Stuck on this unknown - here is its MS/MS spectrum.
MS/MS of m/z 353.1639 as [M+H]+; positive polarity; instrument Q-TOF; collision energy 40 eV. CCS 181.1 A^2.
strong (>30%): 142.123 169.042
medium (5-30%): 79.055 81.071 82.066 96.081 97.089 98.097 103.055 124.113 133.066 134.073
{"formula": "C18H25ClN2O3", "smiles": "COc1ccc(CCNC(=O)N2CCOC(C)(C3CC3)C2)c(Cl)c1", "name": "N-[2-(2-chloro-4-methoxyphenyl)ethyl]-2-cyclopropyl-2-methylmorpholine-4-carboxamide"}
